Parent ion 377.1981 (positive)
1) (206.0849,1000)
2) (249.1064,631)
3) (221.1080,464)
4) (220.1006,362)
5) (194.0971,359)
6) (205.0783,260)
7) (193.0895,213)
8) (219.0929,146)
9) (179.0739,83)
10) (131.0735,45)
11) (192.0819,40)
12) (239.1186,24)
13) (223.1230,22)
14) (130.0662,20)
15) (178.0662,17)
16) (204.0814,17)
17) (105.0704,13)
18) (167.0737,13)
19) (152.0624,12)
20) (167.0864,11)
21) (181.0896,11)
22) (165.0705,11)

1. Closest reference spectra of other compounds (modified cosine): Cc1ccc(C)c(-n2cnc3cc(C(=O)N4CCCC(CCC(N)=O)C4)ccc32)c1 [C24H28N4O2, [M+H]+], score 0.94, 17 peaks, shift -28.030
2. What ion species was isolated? [M+H]+
3. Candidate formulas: C22H24N4O2 (+2.4 ppm), C11H26F2N6O6 (+7.0 ppm), C16H28F4O5 (+9.4 ppm); 69 CHNOPSFCl formulas within 10 ppm
4. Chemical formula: C22H24N4O2
5. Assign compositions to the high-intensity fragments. 221.1080 C15H13N2+; 220.1006 C15H12N2+; 219.0929 C15H11N2+; 206.0849 C14H10N2+; 205.0783 C14H9N2+; 192.0819 C14H10N+
6. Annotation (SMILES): Cc1ccc(C)c(-n2cnc3cc(C(=O)N4CCNC(=O)CC4C)ccc32)c1
7. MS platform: Bruker timsTOF Pro 2
8. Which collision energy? 60 eV
9. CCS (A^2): 198.8
